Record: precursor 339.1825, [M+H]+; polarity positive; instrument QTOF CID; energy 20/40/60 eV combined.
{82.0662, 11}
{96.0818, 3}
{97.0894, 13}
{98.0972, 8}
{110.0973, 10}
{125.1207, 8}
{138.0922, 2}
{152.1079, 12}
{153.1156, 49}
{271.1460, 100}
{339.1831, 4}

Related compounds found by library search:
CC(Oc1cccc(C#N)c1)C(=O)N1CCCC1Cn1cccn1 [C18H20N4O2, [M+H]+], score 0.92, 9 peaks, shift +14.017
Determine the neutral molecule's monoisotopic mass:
338.1743
Formulas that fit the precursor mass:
C19H22N4O2 (+2.8 ppm), C17H32Cl2O2 (-8.0 ppm), C16H23F5N2 (-8.6 ppm); 37 CHNOPSFCl formulas within 10 ppm
Elemental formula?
C19H22N4O2
Give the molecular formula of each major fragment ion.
271.1460 C16H19N2O2+, 152.1079 C9H14NO+, 97.0894 C6H11N+
Name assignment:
3-[(1-oxo-1-{2-[(1H-pyrazol-1-yl)methyl]piperidin-1-yl}propan-2-yl)oxy]benzonitrile
Propose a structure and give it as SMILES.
CC(Oc1cccc(C#N)c1)C(=O)N1CCCCC1Cn1cccn1
